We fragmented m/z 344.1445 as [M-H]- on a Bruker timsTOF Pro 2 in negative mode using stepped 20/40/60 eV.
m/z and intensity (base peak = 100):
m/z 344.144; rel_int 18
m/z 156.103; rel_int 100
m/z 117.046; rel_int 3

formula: C18H23N3O2S
smiles: CC1CC(C(=O)O)CC(C)N1Cc1csc(Nc2ccccc2)n1
